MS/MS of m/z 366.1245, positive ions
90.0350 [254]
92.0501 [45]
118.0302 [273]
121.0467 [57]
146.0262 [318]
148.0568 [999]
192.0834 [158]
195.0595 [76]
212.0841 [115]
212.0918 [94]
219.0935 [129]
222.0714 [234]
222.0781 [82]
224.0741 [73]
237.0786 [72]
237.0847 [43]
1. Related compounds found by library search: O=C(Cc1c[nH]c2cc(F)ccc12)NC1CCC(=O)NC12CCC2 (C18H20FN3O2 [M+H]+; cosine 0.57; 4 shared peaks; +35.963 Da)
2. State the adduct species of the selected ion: [M+H-NH3]+
3. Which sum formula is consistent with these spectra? C20H19FN4O3
4. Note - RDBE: 13
5. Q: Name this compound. 3-({3-[2-(5-fluoro-1H-indol-3-yl)acetamido]phenyl}formamido)propanamide
6. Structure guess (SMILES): NC(=O)CCNC(=O)c1cccc(NC(=O)Cc2c[nH]c3ccc(F)cc23)c1
7. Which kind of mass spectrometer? Bruker timsTOF Pro 2
8. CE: 60 eV
9. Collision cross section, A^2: 193.9
